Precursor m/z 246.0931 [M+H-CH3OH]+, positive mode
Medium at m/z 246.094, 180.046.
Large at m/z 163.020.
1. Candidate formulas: C15H16FNO3 (+2.2 ppm), C11H15N7S (+3.9 ppm), C10H17ClFN5O (+5.3 ppm), C9H17FN5O2P (+5.9 ppm), C8H13F2N7O2 (+7.8 ppm); 22 CHNOPSFCl formulas within 10 ppm
2. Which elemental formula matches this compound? C15H16FNO3
3. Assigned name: 5-fluoro-N-[(1-methoxycyclobutyl)methyl]-1-benzofuran-2-carboxamide
4. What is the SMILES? COC1(CNC(=O)c2cc3cc(F)ccc3o2)CCC1
5. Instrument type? Bruker timsTOF Pro 2
6. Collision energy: 20 eV
7. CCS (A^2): 164.4
